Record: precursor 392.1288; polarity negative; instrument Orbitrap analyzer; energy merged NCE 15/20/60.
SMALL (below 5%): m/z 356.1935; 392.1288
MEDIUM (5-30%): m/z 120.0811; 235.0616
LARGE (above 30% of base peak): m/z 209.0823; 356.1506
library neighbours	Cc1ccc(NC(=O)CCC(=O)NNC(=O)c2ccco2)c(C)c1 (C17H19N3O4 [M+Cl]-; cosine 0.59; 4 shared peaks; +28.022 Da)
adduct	[M+Cl]-
formula	C21H19N5O
neutral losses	ClH (hydrogen chloride) to 356.1506
rdbe	15
smiles	Cc1ccc(NC(=O)Nc2c(-c3ccncc3)nc3ccccn23)cc1C
name	1-(3,4-DIMETHYLPHENYL)-3-[2-(PYRIDIN-4-YL)IMIDAZO[1,2-A]PYRIDIN-3-YL]UREA
